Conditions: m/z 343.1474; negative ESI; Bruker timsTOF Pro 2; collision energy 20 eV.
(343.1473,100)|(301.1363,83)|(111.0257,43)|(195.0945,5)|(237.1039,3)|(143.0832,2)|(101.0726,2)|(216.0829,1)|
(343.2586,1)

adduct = [M-H]-
formula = C19H21FN2O3
fragments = 301.1363 C17H18FN2O2-, 111.0257 C6H4FO-
smiles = CC(=O)NC(C)(C)C(=O)NCc1ccccc1Oc1ccccc1F
